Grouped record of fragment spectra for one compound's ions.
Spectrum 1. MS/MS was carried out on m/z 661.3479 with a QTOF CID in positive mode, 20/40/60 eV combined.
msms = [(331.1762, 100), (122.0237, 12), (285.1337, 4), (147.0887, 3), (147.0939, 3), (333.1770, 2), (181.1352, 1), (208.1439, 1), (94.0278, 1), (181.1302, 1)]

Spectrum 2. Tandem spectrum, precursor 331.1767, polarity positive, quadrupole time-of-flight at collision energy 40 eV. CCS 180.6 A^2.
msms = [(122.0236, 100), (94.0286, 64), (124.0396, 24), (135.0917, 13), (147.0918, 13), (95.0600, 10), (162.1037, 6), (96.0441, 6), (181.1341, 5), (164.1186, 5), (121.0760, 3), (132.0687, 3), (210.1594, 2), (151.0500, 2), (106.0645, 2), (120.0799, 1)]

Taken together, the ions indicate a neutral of 330.1703 from 661.3479 as [2M+H]+, 330.1694 from 331.1767 as [M+H]+.
From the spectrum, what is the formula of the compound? C17H22N4O3
Top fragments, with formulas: from the [M+H]+ precursor, 147.0918 C9H11N2+, 135.0917 C8H11N2+, 124.0396 C6H6NO2+, 122.0236 C6H4NO2+, 94.0286 C5H4NO+
Resolved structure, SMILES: CCOCC1CN(C(=O)c2cncc(O)c2)CC1c1cnn(C)c1
What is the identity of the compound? 5-[(3S,4R)-3-(ethoxymethyl)-4-(1-methyl-1H-pyrazol-4-yl)pyrrolidine-1-carbonyl]pyridin-3-ol
